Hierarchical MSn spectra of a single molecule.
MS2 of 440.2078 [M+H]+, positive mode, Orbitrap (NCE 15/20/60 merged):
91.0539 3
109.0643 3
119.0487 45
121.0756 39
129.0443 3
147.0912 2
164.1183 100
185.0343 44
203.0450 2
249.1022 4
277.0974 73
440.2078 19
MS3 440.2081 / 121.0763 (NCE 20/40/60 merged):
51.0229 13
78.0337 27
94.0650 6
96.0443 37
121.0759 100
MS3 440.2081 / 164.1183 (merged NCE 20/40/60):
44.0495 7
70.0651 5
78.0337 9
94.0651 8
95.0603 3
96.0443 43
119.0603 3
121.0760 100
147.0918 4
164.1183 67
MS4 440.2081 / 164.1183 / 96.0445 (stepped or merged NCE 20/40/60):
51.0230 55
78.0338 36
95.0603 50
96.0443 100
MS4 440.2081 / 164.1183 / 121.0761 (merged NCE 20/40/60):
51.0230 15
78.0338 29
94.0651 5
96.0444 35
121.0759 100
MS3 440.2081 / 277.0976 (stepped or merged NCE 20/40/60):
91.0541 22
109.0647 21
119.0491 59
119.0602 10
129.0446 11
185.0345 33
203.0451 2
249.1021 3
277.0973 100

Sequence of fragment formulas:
C26H26N5O2+, minus C19H17N3O2 gives C7H9N2+
C26H26N5O2+, minus C17H12N2O2 gives C9H14N3+, minus C2H5N gives C7H9N2+
C26H26N5O2+, minus C9H13N3 gives C17H13N2O2+
1. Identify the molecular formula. C26H25N5O2
2. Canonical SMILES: c1cccc2c(NC(=O)c3cccc(C)c3)c(C(=O)N3CCN(c4ccccn4)CC3)[nH]c12
